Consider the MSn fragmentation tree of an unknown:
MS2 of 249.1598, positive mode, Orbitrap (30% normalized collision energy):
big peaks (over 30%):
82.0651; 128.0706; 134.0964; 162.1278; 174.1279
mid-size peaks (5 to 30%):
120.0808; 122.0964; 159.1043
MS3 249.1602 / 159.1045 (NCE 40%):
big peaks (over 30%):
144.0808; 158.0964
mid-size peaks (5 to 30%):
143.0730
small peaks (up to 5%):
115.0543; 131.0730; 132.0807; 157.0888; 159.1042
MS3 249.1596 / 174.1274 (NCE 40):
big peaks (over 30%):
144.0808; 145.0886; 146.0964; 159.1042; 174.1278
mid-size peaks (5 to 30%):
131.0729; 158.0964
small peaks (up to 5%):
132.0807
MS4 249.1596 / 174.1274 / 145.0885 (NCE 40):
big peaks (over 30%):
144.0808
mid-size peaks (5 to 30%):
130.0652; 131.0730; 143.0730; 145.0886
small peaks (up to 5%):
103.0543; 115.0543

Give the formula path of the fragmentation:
C14H21N2O2+, minus C3H8NO2 gives C11H13N+
C14H21N2O2+, minus C2H5NO2 gives C12H16N+, minus C2H5 gives C10H11N+
ADDUCT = [M+H]+
FORMULA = C14H20N2O2
SMILES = CCC1CN(C)c2ccccc2CN1CC(=O)O
